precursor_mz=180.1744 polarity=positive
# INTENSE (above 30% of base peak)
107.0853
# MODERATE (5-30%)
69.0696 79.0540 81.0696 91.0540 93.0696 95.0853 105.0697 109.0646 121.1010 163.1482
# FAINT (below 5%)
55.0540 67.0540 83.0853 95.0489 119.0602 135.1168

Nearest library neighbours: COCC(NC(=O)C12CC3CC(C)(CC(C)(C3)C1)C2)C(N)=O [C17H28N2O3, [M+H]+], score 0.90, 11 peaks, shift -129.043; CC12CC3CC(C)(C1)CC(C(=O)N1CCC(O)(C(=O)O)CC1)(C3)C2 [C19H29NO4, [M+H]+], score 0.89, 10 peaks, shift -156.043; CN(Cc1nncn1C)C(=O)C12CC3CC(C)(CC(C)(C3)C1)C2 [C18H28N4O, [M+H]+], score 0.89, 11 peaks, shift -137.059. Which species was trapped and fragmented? [M+H]+. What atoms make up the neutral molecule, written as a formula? C12H21N. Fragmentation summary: 163.1482 C12H19+; 107.0853 C8H11+; 93.0696 C7H9+. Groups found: primary amine. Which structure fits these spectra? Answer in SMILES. CC12CC3CC(C)(C1)CC(N)(C3)C2. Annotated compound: Memantine. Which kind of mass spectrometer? Orbitrap ID-X. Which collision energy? NCE 60%.
